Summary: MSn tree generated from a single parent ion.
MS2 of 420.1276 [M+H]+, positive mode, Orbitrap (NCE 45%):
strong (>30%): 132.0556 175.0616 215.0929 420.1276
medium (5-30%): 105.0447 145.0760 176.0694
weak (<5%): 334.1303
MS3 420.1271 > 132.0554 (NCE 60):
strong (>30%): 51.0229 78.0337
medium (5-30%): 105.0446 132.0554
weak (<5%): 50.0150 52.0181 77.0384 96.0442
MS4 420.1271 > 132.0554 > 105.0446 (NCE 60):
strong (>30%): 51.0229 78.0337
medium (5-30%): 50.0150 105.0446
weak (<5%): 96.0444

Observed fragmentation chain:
C19H17F3N5O3+ -(C12H11F3N2O3)-> C7H6N3+ -(CHN)-> C6H5N2+
What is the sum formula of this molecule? C19H16F3N5O3. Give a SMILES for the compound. O(c1ccc(NC(=O)Cn2nc(-c3cccnc3)n(C3CC3)c2=O)cc1)C(F)(F)F.
